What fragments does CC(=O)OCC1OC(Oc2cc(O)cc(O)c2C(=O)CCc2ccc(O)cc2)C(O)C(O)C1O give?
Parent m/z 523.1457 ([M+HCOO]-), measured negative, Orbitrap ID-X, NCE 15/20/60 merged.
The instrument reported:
m/z (Th) = 273.0752, 167.0350, 123.0452, 316.0206, 315.0130, 331.0436, 287.0185, 125.0245
RelativeIntensity = 1.00, 0.94, 0.29, 0.28, 0.26, 0.24, 0.17, 0.15
